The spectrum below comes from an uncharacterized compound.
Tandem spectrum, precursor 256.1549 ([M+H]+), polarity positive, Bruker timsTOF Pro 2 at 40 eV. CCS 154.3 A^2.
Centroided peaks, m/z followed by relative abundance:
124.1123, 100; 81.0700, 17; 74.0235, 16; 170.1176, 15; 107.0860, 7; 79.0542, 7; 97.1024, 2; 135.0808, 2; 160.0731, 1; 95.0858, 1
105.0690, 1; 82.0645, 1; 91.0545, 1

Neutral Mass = 255.1471
Precursor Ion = C13H22NO4+
Fragments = 124.1123 C8H14N+; 81.0700 C6H9+; 74.0235 C2H4NO2+
Formula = C13H21NO4
Rdbe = 4
Groups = carboxylic acid; amide; methoxy; pyrrolidine
Smiles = COC(C)C(=O)N1C(C(=O)O)CC2CCCCC21
